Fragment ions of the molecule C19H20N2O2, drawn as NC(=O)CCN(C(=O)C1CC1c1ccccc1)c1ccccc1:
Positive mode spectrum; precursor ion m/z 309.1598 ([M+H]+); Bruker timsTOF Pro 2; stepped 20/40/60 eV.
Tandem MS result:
abundant (>30%): m/z 117.0709 [C9H9+]; 127.0552 [C10H7+]; 145.0659 [C10H9O+]; 292.1341 [C19H18NO2+]
less abundant (5-30%): m/z 91.0555 [C7H7+]; 106.0661 [C7H8N+]; 115.0552 [C9H7+]; 148.0767 [C9H10NO+]; 165.1031 [C9H13N2O+]; 250.1235 [C17H16NO+]
low abundance (<5%): m/z 77.0402 [C6H5+]; 126.0473 [C10H6+]; 155.0614 [C10H7N2+]; 238.1235 [C16H16NO+]
